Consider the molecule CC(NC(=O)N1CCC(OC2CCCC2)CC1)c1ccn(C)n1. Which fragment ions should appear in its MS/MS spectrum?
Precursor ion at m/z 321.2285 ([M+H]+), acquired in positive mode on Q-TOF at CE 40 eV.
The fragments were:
82.066 <2> = C5H8N+
84.082 <16> = C5H10N+
109.077 <100> = C6H9N2+
127.087 <2> = C6H11N2O+
128.071 <10> = C6H10NO2+
Collision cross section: 185.1
